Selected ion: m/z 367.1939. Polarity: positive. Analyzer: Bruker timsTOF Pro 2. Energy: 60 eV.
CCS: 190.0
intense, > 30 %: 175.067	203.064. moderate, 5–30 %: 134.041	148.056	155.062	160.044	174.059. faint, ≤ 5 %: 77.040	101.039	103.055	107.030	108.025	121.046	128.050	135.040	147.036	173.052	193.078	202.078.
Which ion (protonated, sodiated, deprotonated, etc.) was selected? [M+H]+
What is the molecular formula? C21H23FN4O
What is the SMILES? Cc1nc2cc(F)cc(C(=O)NCC(c3ccccc3)N(C)C)c2nc1C
